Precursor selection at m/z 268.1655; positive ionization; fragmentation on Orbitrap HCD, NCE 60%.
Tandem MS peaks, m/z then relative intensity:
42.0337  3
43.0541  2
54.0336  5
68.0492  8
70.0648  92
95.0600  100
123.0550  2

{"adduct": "[M+H]+", "neutral_mass": "267.1583", "fragments": "95.0600 C5H7N2+; 70.0648 C4H8N+; 68.0492 C4H6N+", "diagnostic_ions": "70.0648 = pyrrolinium (proline/pyrrolidine immonium)", "formula": "C13H21N3O3", "smiles": "C(=O)(Cc1cnn(C)c1)N1CCC(OCCOC)C1"}
